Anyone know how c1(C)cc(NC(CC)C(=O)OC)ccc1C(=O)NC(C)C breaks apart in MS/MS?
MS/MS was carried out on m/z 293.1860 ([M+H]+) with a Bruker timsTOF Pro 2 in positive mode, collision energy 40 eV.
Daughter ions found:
106.066:44;107.074:82;118.066:52;131.074:116;132.081:47;133.090:106;146.097:92;147.105:78;148.113:801;174.092:999;191.119:61;234.113:518
Collision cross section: 177.2
